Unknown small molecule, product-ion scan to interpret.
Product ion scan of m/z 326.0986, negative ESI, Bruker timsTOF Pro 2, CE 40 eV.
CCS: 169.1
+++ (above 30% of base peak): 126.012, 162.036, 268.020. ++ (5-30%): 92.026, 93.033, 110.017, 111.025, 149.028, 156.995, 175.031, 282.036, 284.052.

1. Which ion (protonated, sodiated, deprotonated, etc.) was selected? [M-H]-
2. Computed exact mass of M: 327.1053
3. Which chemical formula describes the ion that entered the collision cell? C14H17FN3O3S-
4. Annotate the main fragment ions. 284.052 C11H11FN3O3S-; 282.036 C11H9FN3O3S-; 268.020 C10H7FN3O3S-; 156.995 C6H5O3S-; 111.025 C6H4FO-
5. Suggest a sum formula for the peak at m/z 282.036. C11H9FN3O3S-
6. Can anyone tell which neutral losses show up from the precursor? C3H6 (propene) to 284.052
7. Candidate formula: C14H18FN3O3S
8. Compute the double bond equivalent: 7
9. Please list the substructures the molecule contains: aniline nitrogen; sulfonamide; benzene ring; pyrazole; aryl fluoride
10. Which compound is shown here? N-(1-ethyl-1H-pyrazol-5-yl)-5-fluoro-2-(propan-2-yloxy)benzene-1-sulfonamide
11. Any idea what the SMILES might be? O=S(=O)(Nc1ccnn1CC)c1cc(F)ccc1OC(C)C
